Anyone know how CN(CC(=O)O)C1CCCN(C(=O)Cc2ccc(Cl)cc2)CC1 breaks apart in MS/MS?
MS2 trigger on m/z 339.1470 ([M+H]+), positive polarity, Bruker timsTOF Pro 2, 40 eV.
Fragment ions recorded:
98.0967	100	C6H12N+
125.0155	46	C7H6Cl+
250.1015	29	C14H17ClNO+
Ion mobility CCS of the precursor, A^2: 172.1
